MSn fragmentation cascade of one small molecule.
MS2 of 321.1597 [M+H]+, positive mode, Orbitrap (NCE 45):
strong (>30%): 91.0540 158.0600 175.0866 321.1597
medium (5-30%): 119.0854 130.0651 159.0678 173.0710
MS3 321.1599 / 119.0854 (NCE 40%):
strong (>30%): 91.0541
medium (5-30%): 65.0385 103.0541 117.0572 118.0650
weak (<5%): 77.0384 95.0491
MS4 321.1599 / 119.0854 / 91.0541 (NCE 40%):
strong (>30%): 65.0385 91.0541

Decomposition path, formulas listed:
C20H21N2O2+, minus C11H10N2O2 gives C9H11+, minus C2H4 gives C7H7+
formula: C20H20N2O2
smiles: CCC(C(=O)NCc1ccc(-c2ccoc2)nc1)c1ccccc1
